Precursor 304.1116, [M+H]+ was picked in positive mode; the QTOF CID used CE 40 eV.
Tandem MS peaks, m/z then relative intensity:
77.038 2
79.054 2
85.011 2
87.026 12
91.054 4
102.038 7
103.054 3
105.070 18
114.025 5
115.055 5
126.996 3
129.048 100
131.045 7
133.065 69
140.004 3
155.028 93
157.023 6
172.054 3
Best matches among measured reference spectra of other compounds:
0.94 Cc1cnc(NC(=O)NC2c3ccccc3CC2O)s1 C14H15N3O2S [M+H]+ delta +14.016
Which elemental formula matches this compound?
C15H17N3O2S
Give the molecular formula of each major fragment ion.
155.028 C6H7N2OS+, 133.065 C9H9O+, 129.048 C5H9N2S+, 115.055 C9H7+, 114.025 C4H6N2S+, 105.070 C8H9+, 91.054 C7H7+
2D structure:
C1(O)Cc2ccccc2C1NC(=O)Nc1ncc(CC)s1
